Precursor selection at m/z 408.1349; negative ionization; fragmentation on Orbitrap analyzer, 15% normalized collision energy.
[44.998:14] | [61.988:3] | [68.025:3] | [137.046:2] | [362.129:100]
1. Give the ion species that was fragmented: [M+HCOO]-
2. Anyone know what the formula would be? C16H21N5O3S
3. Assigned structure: O=C(NCCn1cncn1)c1ccccc1S(=O)(=O)N1CCCCC1
